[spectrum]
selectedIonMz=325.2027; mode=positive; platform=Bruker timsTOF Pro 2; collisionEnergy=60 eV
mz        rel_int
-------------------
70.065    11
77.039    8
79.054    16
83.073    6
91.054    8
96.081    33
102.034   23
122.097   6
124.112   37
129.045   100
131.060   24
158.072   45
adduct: [M+H]+
neutral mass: 324.1950
precursor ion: C19H25N4O+
formula: C19H24N4O
groups: amide; benzene ring; pyrrolidine
smiles: CCC(=O)N1CCCC1C1CCCN1c1cnc2ccccc2n1
name: 1-[1'-(quinoxalin-2-yl)-[2,2'-bipyrrolidin]-1-yl]propan-1-one
